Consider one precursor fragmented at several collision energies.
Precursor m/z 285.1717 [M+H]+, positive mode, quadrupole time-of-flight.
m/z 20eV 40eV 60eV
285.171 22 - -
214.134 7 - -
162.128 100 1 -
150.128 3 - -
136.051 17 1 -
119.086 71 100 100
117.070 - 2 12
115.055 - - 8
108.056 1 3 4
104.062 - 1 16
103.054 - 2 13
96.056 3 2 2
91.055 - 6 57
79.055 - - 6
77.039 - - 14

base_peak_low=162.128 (C11H16N+); base_peak_high=119.086 (C9H11+)
fragments: 162.128 C11H16N+; 136.051 C6H6N3O+; 119.086 C9H11+; 117.070 C9H9+; 104.062 C8H8+; 103.054 C8H7+; 91.055 C7H7+; 77.039 C6H5+
formula: C16H20N4O
name: 2-{[(3,5-dimethylphenyl)methyl](methyl)amino}-N-(pyridazin-3-yl)acetamide
smiles: Cc1cc(C)cc(CN(C)CC(=O)Nc2cccnn2)c1
